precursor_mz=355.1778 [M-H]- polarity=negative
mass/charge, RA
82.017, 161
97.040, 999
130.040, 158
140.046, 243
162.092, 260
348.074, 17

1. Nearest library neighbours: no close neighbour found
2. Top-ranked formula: C19H24N4O3
3. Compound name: 5-hydroxy-1-methyl-N-[(1s,3s)-3-(3-phenylbutanamido)cyclobutyl]-1H-pyrazole-3-carboxamide
4. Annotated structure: C(C)(CC(=O)NC1CC(NC(=O)c2cc(O)n(C)n2)C1)c1ccccc1
5. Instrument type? Bruker timsTOF Pro 2
6. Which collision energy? 60 eV
7. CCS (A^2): 191.4
